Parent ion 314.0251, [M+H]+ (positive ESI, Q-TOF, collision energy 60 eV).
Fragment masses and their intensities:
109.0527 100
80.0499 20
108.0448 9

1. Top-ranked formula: C13H12ClNO4S
2. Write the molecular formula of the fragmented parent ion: C13H13ClNO4S+
3. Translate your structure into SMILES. COc1ccc(Cl)cc1S(=O)(=O)Nc1ccccc1O
4. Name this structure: 5-chloro-N-(2-hydroxyphenyl)-2-methoxybenzene-1-sulfonamide
